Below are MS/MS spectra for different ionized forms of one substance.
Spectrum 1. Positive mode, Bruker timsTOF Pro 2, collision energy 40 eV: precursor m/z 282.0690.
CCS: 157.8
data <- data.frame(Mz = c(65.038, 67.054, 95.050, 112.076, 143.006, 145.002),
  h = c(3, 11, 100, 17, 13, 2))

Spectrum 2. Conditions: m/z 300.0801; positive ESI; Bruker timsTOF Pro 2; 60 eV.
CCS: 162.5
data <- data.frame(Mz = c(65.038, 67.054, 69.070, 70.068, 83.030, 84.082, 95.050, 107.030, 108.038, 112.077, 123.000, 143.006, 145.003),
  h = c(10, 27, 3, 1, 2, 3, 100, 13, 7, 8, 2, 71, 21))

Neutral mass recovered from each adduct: 299.0723 from 282.0690 as [M+H-H2O]+, 299.0728 from 300.0801 as [M+H]+.
Question: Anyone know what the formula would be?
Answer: C14H15ClFNO3
Question: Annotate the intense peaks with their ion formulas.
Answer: from the [M+H-H2O]+ precursor, 143.006 C7H5ClF+, 112.076 C6H10NO+, 95.050 C6H7O+, 67.054 C5H7+
Question: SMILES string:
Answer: O=C(Cc1ccc(F)cc1Cl)NC1CCCC1C(=O)O
